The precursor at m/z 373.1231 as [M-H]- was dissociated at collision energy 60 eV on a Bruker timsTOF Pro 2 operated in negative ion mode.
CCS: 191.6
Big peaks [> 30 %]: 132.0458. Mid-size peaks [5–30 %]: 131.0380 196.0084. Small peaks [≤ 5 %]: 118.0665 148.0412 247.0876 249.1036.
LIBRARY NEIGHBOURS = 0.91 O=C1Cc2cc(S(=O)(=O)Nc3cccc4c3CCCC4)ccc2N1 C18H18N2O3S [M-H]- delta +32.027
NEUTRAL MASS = 374.1300
FORMULA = C19H22N2O4S
FRAGMENTS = 196.0084 C8H6NO3S-; 132.0458 C8H6NO-; 131.0380 C8H5NO-
GROUPS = lactam; aniline nitrogen; sulfonamide; benzene ring
SMILES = Cc1c(COC(C)C)cccc1NS(=O)(=O)c1ccc2c(c1)CC(=O)N2
